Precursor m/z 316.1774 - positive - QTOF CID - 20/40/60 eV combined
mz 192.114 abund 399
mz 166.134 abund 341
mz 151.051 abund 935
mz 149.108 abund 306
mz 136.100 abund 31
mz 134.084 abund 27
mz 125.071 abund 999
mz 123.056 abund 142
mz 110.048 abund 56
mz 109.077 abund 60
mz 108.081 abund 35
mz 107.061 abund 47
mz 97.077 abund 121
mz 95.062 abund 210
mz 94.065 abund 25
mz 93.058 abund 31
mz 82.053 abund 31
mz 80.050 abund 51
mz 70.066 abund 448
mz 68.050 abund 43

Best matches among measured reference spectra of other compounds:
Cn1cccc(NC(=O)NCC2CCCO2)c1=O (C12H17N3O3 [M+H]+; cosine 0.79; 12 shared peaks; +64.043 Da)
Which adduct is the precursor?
[M+H]+
Which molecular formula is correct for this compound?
C16H21N5O2
Formula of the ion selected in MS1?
C16H22N5O2+
Which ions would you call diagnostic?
70.066 = pyrrolinium (proline/pyrrolidine immonium)
Substructures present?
urea; pyridine; pyrrolidine; pyrazole
Tentative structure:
Cc1n[nH]c(C)c1C1CCCN1C(=O)Nc1cccn(C)c1=O
